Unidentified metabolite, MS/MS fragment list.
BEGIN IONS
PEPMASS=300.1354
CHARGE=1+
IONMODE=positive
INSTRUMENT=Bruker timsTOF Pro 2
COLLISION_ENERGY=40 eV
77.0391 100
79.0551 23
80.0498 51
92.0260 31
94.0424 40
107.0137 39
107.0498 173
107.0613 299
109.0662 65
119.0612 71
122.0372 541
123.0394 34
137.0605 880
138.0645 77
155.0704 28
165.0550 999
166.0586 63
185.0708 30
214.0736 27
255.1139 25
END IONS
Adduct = [M+H]+
Neutral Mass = 299.1270
Precursor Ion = C16H18N3O3+
Fragments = 165.0550 C9H9O3+, 137.0605 C8H9O2+, 107.0613 C6H7N2+
Diagnostic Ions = 77.0391 = phenyl
Formula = C16H17N3O3
Rdbe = 10
Groups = amide; methoxy; benzene ring; pyrimidine
Smiles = COc1cc(OC)cc(C(=O)N2CCc3ncncc3C2)c1
Name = 6-(3,5-dimethoxybenzoyl)-5H,6H,7H,8H-pyrido[4,3-d]pyrimidine
